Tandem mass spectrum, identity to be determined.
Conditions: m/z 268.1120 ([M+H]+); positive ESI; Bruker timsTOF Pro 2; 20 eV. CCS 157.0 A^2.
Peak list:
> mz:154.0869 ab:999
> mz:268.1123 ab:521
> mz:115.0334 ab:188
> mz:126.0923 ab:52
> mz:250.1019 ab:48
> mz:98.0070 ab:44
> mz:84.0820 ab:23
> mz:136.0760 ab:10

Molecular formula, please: C12H17N3O2S
Assigned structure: CN1CCCCC(C(=O)NCc2nccs2)C1=O
